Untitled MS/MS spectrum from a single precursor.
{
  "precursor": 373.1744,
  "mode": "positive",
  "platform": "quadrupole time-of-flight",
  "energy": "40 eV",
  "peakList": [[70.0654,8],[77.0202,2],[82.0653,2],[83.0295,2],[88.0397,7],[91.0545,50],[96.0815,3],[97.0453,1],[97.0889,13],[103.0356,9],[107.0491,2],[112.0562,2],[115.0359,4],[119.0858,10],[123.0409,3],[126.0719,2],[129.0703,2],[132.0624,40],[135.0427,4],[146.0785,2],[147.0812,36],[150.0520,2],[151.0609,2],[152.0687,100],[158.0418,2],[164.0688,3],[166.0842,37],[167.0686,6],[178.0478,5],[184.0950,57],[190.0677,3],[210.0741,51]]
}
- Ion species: [M+H]+
- Identify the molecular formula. C18H23F3N2O3
- Annotated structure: COC1(C(F)(F)F)CCN(C(=O)NC(C)C2COc3ccccc32)CC1
- Name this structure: N-[1-(2,3-dihydro-1-benzofuran-3-yl)ethyl]-4-methoxy-4-(trifluoromethyl)piperidine-1-carboxamide
